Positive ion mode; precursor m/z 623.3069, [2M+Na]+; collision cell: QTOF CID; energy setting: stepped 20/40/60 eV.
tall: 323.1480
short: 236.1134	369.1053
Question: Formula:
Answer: C16H20N4O2
Question: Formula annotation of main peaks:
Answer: 323.1480 C16H20N4NaO2+
Question: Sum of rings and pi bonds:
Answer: 9
